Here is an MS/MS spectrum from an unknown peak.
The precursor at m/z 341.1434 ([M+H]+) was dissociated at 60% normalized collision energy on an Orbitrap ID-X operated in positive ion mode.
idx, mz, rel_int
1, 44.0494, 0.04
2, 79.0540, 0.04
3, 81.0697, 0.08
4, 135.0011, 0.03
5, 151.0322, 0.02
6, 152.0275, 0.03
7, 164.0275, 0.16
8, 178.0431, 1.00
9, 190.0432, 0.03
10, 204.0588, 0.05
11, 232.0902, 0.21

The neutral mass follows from [M+H]+ as 341.1434 - 1.0073 = 340.1361 Da.
The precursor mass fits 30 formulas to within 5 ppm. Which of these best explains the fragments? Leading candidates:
C13H23F2N2O4P -0.7 ppm, 100%
C18H20N4OS +1.0 ppm, 100%
C14H23ClF2N2O3 -1.2 ppm, 100%
C17H22ClFN2O2 +2.2 ppm, 100%
C15H21FN4O2S -2.4 ppm, 100%
Candidate C18H20N4OS preferred (+1.0 ppm, RDBE 11); candidates such as C13H23F2N2O4P achieve the same coverage only with more heteroatom kinds.
Breaking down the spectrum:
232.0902 C12H14N3S+, loss of C6H7NO
204.0588 C10H10N3S+, loss of C8H11NO
178.0431 C8H8N3S+, loss of C10H13NO
164.0275 C7H6N3S+, loss of C11H15NO
81.0697 C6H9+, loss of C12H12N4OS
79.0540 C6H7+, loss of C12H14N4OS
44.0494 C2H6N+, loss of C16H15N3OS
Match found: C18H20N4OS / Cc1cccc(OCC2CCCN(c3ncnc4ccsc34)C2)n1
